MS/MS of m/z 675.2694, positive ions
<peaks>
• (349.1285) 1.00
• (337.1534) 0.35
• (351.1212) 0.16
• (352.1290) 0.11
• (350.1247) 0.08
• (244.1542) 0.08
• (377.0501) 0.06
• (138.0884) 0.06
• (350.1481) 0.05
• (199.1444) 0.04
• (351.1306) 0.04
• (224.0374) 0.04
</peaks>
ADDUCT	[2M+Na]+
FORMULA	C16H23ClN2O3
PRECURSOR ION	C32H46Cl2N4NaO6+
FRAGMENTS	349.1285 C16H23ClN2NaO3+; 199.1444 C10H19N2O2+; 138.0884 C6H13NNaO+
SMILES	CC(CNC(=O)N1CCCC(CO)C1)Oc1ccc(Cl)cc1
INSTRUMENT	Bruker timsTOF Pro 2
COLLISION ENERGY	60 eV
CCS	246.8
